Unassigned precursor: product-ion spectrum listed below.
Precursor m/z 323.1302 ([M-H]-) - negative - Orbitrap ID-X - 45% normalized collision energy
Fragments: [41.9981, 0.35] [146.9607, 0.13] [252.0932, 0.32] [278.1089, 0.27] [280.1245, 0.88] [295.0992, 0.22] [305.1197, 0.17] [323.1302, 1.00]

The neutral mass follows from [M-H]- as 323.1302 + 1.0073 = 324.1375 Da.
Formula: C18H17FN4O, -3.6 ppm, RDBE 12 (one of 23 candidates at 5 ppm).
Peak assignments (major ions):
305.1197 C18H14FN4-, loss of water (H2O)
295.0992 C16H12FN4O-, loss of ethylene (C2H4)
280.1245 C17H15FN3-, loss of isocyanic acid (CHNO)
278.1089 C17H13FN3-, loss of formamide (or NH3 + CO) (CH3NO)
252.0932 C15H11FN3-, loss of C3H5NO
41.9981 CNO-, loss of C17H16FN3; cyanate
Substructures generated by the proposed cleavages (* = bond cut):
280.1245 *c1cccc2[nH]c(-c3ccc(C4CCCN4)cc3F)nc12
278.1089 *c1cccc2[nH]c(-c3ccc(C4CCCN4)cc3F)nc12
This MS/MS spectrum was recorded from NC(=O)c1cccc2[nH]c(-c3ccc(C4CCCN4)cc3F)nc12, which has the formula C18H17FN4O.
